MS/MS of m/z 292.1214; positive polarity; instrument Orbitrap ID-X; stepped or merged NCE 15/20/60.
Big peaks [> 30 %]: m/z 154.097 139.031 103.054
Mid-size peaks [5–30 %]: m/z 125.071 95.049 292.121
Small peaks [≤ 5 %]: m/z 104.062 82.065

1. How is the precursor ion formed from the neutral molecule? [M+H]+
2. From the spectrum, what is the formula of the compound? C15H18ClN3O
3. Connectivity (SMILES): CC(c1ccc(Cl)cc1)N1CCc2c(n(C)[nH]c2=O)C1
